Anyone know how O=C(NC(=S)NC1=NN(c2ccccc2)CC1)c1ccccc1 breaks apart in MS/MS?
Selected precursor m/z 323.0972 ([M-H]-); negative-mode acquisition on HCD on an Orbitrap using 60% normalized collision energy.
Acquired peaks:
peak_mz:
41.998, 57.975, 66.009, 102.034, 120.045, 132.056, 145.040, 185.082
Abund:
0.48, 0.13, 0.03, 0.03, 0.23, 0.02, 1.00, 0.02
